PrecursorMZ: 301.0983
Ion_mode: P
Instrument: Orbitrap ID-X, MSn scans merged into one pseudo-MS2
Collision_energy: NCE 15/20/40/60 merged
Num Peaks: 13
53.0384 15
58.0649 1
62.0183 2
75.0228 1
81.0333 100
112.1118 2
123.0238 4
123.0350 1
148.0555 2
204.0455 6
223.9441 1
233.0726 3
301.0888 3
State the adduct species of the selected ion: [M+H]+. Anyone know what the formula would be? C16H13FN2O3. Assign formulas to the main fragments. 233.0726 C12H10FN2O2+, 204.0455 C11H7FNO2+, 81.0333 C5H5O+, 53.0384 C4H5+. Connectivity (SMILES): O=C(Cc1cc(-c2ccc(F)cc2)on1)NCc1ccco1.
